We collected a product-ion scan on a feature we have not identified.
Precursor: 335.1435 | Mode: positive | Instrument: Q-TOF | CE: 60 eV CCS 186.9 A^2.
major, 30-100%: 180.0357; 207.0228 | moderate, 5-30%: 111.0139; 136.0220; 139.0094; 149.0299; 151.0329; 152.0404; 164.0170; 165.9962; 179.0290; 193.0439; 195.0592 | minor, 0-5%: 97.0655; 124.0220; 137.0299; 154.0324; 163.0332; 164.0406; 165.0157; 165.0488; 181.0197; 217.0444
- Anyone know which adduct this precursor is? [M+H]+
- Determine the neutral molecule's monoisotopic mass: 334.1351
- State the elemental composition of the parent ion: C17H23N2O3S+
- For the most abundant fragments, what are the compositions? 195.0592 C9H11N2OS+, 193.0439 C9H9N2OS+, 180.0357 C8H8N2OS+, 179.0290 C8H7N2OS+, 164.0170 C8H6NOS+, 152.0404 C7H8N2S+, 151.0329 C7H7N2S+, 149.0299 C8H7NS+
- What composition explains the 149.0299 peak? C8H7NS+
- Provide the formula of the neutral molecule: C17H22N2O3S
- What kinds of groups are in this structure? amide; methoxy; benzene ring; thiazole
- Best-matching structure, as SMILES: C1CCC(CCC(=O)Nc2cc3sc(C)nc3cc2OC)CO1
